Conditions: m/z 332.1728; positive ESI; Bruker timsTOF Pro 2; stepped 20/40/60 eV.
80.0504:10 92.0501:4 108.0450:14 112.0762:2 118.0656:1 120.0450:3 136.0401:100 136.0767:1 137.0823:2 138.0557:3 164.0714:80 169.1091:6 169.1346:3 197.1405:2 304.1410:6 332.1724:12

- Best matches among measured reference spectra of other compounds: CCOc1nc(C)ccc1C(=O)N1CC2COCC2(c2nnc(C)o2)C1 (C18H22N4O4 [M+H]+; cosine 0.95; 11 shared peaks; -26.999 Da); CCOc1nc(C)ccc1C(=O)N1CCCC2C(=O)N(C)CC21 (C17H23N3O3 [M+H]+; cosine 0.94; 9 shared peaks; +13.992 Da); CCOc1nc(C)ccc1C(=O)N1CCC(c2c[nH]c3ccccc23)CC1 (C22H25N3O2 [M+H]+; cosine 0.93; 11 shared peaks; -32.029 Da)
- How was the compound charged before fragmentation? [M+H]+
- How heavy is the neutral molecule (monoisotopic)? 331.1644
- Candidate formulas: C10H27Cl2N7O (+0.3 ppm), C16H21N5O3 (+3.3 ppm), C11H19F2N9O (-7.7 ppm), C9H26FN7OS2 (+9.3 ppm); 35 CHNOPSFCl formulas within 10 ppm
- From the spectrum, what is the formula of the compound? C16H21N5O3
- Compute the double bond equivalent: 9
- SMILES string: O=C(c1ccc(C)nc1OCC)N1CC(OC)C(c2c[nH]nn2)C1
